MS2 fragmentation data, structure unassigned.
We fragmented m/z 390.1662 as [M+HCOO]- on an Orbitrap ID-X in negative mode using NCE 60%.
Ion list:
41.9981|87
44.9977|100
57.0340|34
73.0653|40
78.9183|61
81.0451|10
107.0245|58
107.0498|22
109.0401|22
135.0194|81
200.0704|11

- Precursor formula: C19H24N3O6-
- Proposed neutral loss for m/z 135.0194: C13H21NO4
- Anyone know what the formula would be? C18H23N3O4
- Inferred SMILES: C(=O)(OCc1ccccc1)N1CCC(C#N)(NC(=O)OC(C)(C)C)C1
